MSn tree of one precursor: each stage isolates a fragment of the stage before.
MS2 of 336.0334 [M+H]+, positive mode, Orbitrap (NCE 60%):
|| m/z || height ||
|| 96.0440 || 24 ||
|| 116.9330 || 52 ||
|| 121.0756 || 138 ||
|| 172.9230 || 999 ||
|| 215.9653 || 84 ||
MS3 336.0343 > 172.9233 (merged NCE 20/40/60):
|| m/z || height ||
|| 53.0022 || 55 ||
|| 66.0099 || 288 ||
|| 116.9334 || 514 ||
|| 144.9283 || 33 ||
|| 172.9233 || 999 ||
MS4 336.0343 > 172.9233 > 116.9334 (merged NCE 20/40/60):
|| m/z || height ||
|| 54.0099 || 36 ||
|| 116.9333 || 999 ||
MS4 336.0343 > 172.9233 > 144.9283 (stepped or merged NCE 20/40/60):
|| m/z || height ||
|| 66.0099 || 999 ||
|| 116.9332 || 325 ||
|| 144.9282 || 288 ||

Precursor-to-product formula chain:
C14H15BrN3O2+ -(C9H13N3)-> C5H2BrO2+ -(C2O2)-> C3H2Br+
C14H15BrN3O2+ -(C9H13N3)-> C5H2BrO2+ -(CO)-> C4H2BrO+
formula: C14H14BrN3O2
smiles: O=C(c1ccc(Br)o1)N1CCN(c2ccccn2)CC1
name: 1-(5-bromo-2-furoyl)-4-(2-pyridinyl)piperazine
